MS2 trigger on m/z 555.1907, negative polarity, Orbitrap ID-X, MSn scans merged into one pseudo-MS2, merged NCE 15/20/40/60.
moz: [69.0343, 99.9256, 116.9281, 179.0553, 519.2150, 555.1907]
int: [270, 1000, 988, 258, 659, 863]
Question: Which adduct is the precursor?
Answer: [M+Cl]-
Question: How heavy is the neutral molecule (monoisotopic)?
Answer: 520.2228
Question: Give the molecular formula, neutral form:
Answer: C28H37ClO7
Question: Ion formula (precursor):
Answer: C28H37Cl2O7-
Question: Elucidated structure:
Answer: CCC(=O)OCC(=O)C1(OC(=O)CC)C(C)CC2C3CCC4=CC(=O)C=CC4(C)C3(Cl)C(O)CC21C
Question: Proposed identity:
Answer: Beclomethasone dipropionate
